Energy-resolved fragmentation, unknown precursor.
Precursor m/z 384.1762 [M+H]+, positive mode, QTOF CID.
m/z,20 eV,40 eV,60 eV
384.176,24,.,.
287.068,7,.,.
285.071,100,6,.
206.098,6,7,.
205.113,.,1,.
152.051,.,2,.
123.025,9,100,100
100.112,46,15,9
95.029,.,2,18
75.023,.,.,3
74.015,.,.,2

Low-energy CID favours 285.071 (C12H14FN2O3S+), whereas high-energy CID favours 123.025 (C7H4FO+).
Major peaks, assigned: 285.071 C12H14FN2O3S+; 123.025 C7H4FO+; 100.112 C6H14N+; 95.029 C6H4F+. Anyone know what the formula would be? C18H26FN3O3S. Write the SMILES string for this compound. CC1CCCN(S(=O)(=O)NC2CCN(C(=O)c3ccccc3F)CC2)C1.
